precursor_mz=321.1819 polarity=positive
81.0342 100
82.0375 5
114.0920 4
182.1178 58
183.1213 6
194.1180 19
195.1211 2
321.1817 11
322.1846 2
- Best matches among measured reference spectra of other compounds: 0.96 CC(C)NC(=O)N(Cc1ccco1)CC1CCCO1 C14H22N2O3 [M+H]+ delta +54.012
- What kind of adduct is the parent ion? [M+H]+
- Formula: C17H24N2O4
- Looking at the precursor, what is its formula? C17H25N2O4+
- What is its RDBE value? 7
- Substance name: 1-[(furan-2-yl)methyl]-3-{7-oxabicyclo[2.2.1]heptan-2-yl}-1-[(oxolan-2-yl)methyl]urea
- Give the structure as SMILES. O=C(NC1CC2CCC1O2)N(Cc1ccco1)CC1CCCO1
- Instrument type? Bruker timsTOF Pro 2
- Collision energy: 20/40/60 eV combined
